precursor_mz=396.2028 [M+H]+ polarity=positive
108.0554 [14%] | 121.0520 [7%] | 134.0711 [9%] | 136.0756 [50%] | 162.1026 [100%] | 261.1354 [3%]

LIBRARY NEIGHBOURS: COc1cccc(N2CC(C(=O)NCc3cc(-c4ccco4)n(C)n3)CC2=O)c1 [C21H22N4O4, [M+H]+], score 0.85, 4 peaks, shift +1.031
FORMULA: C21H25N5O3
FRAGMENTS: 162.1026 C9H12N3+, 136.0756 C8H10NO+, 108.0554 C5H6N3+
SMILES: N1(c2ncccn2)CCCC(NC(=O)C2CC(=O)N(c3ccccc3OC)C2)C1
INSTRUMENT: Orbitrap ID-X
COLLISION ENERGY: NCE 45%
